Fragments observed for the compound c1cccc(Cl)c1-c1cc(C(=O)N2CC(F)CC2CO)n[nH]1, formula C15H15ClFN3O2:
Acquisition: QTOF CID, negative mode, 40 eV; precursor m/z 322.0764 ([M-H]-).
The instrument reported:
80.049  2 (C5H6N-) | 135.996  4 | 141.046  5 (C9H5N2-) | 177.022  100 (C9H6ClN2-) | 204.010  3 | 205.017  4 (C10H6ClN2O-) | 221.013  11 | 270.047  2 | 272.059  17 (C14H11ClN3O-) | 302.070  6 (C15H13ClN3O2-)
CCS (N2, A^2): 175.3
